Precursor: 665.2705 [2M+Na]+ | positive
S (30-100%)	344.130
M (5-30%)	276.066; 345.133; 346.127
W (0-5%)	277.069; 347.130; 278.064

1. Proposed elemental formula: C17H23NO3S
2. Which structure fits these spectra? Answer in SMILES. Cc1cccc(S(=O)(=O)CC(=O)N(C2CC2)C(C)C2CC2)c1
3. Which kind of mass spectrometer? Bruker timsTOF Pro 2
4. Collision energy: 60 eV
5. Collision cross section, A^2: 260.6
